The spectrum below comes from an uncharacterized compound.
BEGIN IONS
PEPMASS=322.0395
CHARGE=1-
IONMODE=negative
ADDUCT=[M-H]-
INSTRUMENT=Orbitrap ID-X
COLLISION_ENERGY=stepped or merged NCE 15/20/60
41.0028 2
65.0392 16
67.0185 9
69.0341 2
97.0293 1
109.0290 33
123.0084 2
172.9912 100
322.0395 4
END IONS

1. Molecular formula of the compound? C14H13NO6S
2. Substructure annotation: phenol; sulfonamide; benzene ring
3. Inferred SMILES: c1(S(=O)(=O)N2Cc3cc(O)cc(O)c3C2)ccc(O)cc1O
4. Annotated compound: PS10
